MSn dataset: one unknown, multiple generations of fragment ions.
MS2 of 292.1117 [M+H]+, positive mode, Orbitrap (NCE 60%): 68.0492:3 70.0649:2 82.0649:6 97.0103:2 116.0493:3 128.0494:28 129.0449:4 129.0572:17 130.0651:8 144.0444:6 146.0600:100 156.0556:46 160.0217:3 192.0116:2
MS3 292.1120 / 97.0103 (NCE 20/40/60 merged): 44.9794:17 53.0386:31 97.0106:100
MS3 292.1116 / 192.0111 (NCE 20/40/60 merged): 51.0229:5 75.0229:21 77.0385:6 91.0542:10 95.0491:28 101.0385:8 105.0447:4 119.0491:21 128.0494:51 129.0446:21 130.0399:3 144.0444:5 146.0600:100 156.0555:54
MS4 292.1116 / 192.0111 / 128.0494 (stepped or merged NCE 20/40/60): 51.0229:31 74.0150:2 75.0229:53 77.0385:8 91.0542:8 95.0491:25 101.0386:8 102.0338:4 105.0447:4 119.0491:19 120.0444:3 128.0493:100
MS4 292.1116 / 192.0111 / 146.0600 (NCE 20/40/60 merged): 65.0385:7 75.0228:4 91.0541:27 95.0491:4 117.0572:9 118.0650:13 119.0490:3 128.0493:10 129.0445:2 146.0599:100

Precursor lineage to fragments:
C14H18N3O2S+, minus C5H12N2 gives C9H6NO2S+, minus O2S gives C9H6N+
{"formula": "C14H17N3O2S", "smiles": "NC1CCN(S(=O)(=O)c2cccc3cnccc23)CC1"}
